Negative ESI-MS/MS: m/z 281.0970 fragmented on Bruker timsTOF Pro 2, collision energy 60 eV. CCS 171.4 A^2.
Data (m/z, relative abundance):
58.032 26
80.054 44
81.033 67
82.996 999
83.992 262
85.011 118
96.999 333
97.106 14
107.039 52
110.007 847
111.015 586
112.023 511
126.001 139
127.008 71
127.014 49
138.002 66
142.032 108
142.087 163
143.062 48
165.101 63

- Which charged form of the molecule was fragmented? [M-H]-
- The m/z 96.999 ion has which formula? C4H3NS-
- Elemental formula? C13H18N2O3S
- In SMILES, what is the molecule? CC1CN(C(=O)CCc2cscn2)CCC1C(=O)O
- Compound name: rac-(3R,4R)-3-methyl-1-[3-(1,3-thiazol-4-yl)propanoyl]piperidine-4-carboxylic acid
